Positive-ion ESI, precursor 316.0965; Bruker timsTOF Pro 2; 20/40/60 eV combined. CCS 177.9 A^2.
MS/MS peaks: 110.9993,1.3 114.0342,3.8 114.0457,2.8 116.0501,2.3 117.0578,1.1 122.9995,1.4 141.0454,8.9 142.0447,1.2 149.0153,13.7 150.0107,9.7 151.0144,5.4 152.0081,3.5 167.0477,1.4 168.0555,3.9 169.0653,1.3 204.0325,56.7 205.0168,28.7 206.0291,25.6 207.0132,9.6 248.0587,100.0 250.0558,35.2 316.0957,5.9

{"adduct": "[M+H]+", "formula": "C15H14ClN5O", "smiles": "c1(-c2ccccc2Cl)cc(C(=O)NCCn2ccnc2)n[nH]1", "name": "5-(2-chlorophenyl)-N-[2-(1H-imidazol-1-yl)ethyl]-1H-pyrazole-3-carboxamide"}
